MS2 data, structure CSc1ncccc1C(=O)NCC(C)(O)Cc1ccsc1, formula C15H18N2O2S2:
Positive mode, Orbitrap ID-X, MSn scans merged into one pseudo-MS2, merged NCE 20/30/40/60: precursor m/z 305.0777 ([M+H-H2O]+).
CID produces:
44.9793 9 CHS+
51.0229 25 C4H3+
58.9948 9
78.0337 50 C5H4N+
80.0492 21 C5H6N+
91.0541 8
96.0441 50 C5H6NO+
97.0105 41 C5H5S+
103.0540 8
124.0213 42 C6H6NS+
137.0417 84 C8H9S+
152.0163 100 C7H6NOS+
181.0431 14 C8H9N2OS+
305.0787 23 C15H17N2OS2+
